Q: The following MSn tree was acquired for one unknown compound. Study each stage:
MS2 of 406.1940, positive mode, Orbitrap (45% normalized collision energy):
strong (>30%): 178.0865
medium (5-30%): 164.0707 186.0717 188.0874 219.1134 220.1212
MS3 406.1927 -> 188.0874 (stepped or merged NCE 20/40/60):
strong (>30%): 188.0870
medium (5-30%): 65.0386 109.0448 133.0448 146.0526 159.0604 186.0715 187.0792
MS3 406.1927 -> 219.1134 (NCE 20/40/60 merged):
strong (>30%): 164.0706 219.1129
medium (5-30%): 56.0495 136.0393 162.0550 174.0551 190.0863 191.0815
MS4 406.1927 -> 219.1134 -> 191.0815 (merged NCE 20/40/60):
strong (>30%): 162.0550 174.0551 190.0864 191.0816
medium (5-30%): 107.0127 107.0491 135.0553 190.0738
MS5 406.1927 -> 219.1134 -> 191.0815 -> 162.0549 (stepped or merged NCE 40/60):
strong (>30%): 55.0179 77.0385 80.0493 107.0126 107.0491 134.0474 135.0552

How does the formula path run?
C24H25FN3O2+ -(C12H14N2O2)-> C12H11FN+
C24H25FN3O2+ -(C12H10FN)-> C12H15N2O2+ -(C2H4)-> C10H11N2O2+ -(CH3N)-> C9H8NO2+
Q: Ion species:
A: [M+H]+
Q: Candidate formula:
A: C24H24FN3O2
Q: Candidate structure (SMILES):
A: Fc1ccc(-c2cncc(CN3CCN(c4cccc5c4OCCO5)CC3)c2)cc1
Q: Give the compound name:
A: Adoprazine
